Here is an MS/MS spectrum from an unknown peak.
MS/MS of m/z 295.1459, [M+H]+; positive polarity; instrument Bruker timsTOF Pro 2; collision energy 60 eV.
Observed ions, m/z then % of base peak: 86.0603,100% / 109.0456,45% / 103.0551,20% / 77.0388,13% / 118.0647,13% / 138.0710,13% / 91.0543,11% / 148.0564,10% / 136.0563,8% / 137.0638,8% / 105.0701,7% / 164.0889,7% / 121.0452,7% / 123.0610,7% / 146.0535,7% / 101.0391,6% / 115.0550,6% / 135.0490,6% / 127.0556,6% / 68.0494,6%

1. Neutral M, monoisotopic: 294.1380
2. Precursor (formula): C15H20FN2O3+
3. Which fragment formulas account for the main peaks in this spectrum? 138.0710 C8H9FN+, 118.0647 C8H8N+, 109.0456 C7H6F+, 86.0603 C4H8NO+, 77.0388 C6H5+
4. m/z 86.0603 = C4H8NO+
5. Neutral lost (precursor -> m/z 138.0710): C7H11NO3
6. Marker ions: 109.0456 = fluorobenzyl, 91.0543 = benzyl/tropylium, 77.0388 = phenyl
7. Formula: C15H19FN2O3
8. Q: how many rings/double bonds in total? 7
9. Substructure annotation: amide; secondary amine; benzene ring; morpholine; aryl fluoride
10. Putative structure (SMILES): O=C(C1CNCCO1)N1CCOC(c2ccccc2F)C1
